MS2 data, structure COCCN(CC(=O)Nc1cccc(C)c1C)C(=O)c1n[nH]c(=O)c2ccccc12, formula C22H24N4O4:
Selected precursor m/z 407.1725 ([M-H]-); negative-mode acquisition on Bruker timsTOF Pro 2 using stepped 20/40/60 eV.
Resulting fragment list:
peak_mz | abundance | Annotation
---: | ---: | ---:
132.067 | 51 | 
145.041 | 468 | C8H5N2O-
159.057 | 79 | 
185.071 | 48 | C11H9N2O-
213.054 | 46 | 
249.104 | 67 | 
260.105 | 165 | C13H14N3O3-
407.173 | 999 | C22H23N4O4-
